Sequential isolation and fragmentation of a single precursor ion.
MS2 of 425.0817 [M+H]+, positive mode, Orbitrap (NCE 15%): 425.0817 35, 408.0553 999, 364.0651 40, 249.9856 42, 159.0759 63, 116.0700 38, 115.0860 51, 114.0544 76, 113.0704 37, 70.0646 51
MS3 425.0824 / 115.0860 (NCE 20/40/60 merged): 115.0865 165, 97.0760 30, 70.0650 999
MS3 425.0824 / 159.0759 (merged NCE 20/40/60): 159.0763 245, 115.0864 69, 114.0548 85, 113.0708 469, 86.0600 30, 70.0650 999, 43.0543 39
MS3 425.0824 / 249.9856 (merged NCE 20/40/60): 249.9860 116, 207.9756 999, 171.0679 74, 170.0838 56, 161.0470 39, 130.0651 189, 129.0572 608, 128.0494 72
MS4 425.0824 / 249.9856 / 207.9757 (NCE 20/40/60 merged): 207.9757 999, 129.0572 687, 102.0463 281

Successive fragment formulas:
C17H22BrN4O4+, minus C12H11BrN2O3 gives C5H11N2O+
C17H22BrN4O4+, minus C11H11BrN2O gives C6H11N2O3+
C17H22BrN4O4+, minus C6H13N3O3 gives C11H9BrNO+, minus C2H2O gives C9H7BrN+
Question: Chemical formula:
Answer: C17H21BrN4O4
Question: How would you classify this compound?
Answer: Organic acids and derivatives > Carboxylic acids and derivatives > Amino acids, peptides, and analogues
Question: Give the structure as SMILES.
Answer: NC(=O)NCCCC(NC(=O)CCn1ccc2c(Br)cccc21)C(=O)O
Question: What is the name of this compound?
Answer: EiM08-12025
